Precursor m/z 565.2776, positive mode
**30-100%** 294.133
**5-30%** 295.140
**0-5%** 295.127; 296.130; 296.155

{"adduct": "[2M+Na]+", "formula": "C14H17N5O", "precursor_ion": "C28H34N10NaO2+", "instrument": "Bruker timsTOF Pro 2", "collision_energy": "40 eV", "ccs": "225.9"}
